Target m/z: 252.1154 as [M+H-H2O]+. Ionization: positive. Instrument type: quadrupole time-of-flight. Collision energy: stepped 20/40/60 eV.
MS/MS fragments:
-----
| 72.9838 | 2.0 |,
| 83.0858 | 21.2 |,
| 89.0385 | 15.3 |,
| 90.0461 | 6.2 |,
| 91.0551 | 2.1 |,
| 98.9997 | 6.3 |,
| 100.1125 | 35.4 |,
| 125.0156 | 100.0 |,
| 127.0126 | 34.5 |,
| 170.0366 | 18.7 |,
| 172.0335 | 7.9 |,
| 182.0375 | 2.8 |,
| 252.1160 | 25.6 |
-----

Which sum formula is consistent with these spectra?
C14H20ClNO2
Putative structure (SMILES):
CC(C)CC(O)CNC(=O)Cc1ccccc1Cl
